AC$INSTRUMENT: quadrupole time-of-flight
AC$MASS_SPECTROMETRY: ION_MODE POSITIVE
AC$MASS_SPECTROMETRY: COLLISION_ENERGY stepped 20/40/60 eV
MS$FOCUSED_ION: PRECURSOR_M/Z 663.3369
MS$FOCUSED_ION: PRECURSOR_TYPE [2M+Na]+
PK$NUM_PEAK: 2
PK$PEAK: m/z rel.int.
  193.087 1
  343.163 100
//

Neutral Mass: 320.1736
Formula: C17H24N2O4
Name: 3,4-diethoxy-N-(1-methyl-6-oxopiperidin-3-yl)benzamide
Smiles: CCOc1ccc(C(=O)NC2CCC(=O)N(C)C2)cc1OCC
